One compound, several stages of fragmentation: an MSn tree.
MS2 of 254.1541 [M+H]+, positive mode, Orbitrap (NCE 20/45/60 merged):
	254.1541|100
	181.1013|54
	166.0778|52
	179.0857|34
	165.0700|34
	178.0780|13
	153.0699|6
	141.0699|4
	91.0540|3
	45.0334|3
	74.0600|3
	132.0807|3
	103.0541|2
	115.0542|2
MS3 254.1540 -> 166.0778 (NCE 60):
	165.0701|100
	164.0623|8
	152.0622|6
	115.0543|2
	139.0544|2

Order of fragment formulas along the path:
C17H20NO+ -(C4H10NO)-> C13H10+
- Molecular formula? C17H19NO
- Annotation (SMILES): CN1CCOC(c2ccccc2)c2ccccc2C1
- Compound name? Nefopam
